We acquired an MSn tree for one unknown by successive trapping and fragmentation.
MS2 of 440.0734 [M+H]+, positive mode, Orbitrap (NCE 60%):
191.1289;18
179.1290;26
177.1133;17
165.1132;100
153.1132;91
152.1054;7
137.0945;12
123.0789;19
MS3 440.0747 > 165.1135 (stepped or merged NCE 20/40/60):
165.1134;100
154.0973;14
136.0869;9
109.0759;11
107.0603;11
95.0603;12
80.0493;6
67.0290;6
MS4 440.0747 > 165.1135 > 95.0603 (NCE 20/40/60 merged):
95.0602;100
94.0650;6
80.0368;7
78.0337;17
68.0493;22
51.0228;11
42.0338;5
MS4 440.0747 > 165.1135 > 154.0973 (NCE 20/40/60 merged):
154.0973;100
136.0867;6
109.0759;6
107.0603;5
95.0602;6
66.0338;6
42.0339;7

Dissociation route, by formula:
C17H23BrN5O2S+ -(C9H10BrNO2S)-> C8H13N4+ -(C3H6N2)-> C5H7N2+
- State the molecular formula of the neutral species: C17H22BrN5O2S
- Which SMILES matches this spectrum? n1c(C)cc(N(C)C)nc1N1CCN(S(=O)(=O)c2ccc(Br)cc2)CC1
